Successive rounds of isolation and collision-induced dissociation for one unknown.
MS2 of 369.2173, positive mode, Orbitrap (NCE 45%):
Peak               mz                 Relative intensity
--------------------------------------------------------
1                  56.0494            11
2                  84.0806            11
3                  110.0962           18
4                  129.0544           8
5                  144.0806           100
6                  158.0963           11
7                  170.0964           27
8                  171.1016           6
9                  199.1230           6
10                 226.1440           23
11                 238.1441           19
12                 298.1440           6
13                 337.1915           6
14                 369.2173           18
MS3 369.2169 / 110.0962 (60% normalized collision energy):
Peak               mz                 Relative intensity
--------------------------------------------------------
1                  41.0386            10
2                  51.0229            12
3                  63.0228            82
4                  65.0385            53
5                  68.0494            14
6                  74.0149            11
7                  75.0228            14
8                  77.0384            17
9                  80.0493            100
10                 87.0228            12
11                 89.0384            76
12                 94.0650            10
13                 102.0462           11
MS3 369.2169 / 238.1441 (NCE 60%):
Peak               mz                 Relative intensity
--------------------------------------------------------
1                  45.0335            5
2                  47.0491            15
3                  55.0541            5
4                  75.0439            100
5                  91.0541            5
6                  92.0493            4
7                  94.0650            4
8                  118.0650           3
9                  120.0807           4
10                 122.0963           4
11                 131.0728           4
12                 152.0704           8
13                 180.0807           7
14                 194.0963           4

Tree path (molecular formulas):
C22H29N2O3+, minus C15H17NO3 gives C7H12N+
C22H29N2O3+, minus C9H9N gives C13H20NO3+
1. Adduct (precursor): [M+H]+
2. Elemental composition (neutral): C22H28N2O3
3. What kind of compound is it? Corynanthean-type alkaloids
4. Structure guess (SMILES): CCC1CN2CCc3c([nH]c4ccccc34)C2CC1C(=COC)C(=O)OC
5. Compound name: Hirsutine
